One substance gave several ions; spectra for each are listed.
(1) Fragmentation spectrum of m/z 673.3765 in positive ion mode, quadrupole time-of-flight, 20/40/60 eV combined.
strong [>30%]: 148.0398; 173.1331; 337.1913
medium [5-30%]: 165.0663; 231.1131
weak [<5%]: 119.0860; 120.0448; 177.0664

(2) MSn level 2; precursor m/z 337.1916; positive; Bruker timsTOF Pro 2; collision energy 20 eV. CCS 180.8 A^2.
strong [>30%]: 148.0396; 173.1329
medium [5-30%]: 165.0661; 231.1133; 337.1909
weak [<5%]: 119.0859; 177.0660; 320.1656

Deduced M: 336.1846 from 673.3765 as [2M+H]+; 336.1843 from 337.1916 as [M+H]+.
{"formula": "C21H24N2O2", "fragments": "from the [2M+H]+ precursor, 337.1913 C21H25N2O2+; 231.1131 C13H15N2O2+; 173.1331 C13H17+; 165.0663 C8H9N2O2+; 148.0398 C8H6NO2+", "smiles": "Cc1cccc(C2CCCCN2C(=O)c2cccc(C(N)=O)c2)c1C"}
